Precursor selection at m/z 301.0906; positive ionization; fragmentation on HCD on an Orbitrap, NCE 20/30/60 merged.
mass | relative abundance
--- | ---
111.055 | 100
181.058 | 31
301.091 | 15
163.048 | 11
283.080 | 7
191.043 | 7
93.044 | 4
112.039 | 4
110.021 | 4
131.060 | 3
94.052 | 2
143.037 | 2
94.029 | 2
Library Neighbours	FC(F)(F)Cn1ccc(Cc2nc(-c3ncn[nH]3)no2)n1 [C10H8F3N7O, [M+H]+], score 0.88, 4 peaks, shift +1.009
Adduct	[M+H]+
Formula	C12H11F3N4O2
Precursor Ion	C12H12F3N4O2+
Fragments	283.080 C12H10F3N4O+; 163.048 C6H6F3N2+; 111.055 C5H7N2O+
Groups	amide; pyridine; pyrazole; trifluoromethyl
Smiles	c1ccnc(NC(=O)Cc2ccn(CC(F)(F)F)n2)c1O
